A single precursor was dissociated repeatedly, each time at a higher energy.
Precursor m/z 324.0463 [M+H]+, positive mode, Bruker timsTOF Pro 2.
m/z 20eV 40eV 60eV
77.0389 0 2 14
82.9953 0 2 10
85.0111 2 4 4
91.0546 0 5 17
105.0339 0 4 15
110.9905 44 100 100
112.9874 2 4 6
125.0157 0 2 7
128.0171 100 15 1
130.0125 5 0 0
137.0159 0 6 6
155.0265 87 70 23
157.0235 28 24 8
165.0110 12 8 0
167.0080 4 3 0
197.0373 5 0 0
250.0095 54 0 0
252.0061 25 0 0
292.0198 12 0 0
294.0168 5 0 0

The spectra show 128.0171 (C5H6NOS+) as the strongest signal at low energy, with 110.9905 (C5H3OS+) taking its place at high energy.
1. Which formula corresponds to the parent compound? C15H14ClNO3S
2. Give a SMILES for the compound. COC(=O)CC(NC(=O)c1cccs1)c1ccccc1Cl
